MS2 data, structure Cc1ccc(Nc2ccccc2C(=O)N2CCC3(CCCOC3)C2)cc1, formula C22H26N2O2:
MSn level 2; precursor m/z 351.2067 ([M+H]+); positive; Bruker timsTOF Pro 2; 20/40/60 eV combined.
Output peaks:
strong (>30%): 210.0923
medium (5-30%): 167.0741 195.0689 351.2079
weak (<5%): 142.1235 209.0843
Collision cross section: 184.5
